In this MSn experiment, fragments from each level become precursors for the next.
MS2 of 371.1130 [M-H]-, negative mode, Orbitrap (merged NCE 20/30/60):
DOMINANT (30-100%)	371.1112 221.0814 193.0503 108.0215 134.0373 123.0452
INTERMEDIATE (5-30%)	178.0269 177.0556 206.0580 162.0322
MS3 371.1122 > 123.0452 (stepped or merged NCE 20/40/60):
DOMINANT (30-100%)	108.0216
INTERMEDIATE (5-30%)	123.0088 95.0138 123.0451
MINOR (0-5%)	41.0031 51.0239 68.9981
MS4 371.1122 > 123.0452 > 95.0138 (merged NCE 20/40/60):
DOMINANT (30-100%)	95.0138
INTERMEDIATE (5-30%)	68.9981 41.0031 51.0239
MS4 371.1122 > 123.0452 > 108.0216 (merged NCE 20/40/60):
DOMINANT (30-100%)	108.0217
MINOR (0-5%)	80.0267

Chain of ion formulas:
C20H19O7- -(C13H12O5)-> C7H7O2- -(C2H4)-> C5H3O2-
C20H19O7- -(C13H12O5)-> C7H7O2- -(CH3)-> C6H4O2-
Q: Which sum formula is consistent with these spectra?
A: C20H20O7
Q: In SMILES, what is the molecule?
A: COc1cc(C(=O)C2(C)OC2(C)C(=O)c2ccc(O)c(OC)c2)ccc1O
Q: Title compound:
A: [3-(4-hydroxy-3-methoxybenzoyl)-2,3-dimethyloxiran-2-yl]-(4-hydroxy-3-methoxyphenyl)methanone
